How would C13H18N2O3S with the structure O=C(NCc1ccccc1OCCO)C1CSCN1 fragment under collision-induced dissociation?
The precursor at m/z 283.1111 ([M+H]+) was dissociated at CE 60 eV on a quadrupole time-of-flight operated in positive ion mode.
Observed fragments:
m/e	Relative intensity
77.0389	63
79.0548	31
88.0218	8
91.0543	8
103.0544	7
105.0702	100
107.0496	43
133.0650	6
Ion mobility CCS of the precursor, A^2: 161.9
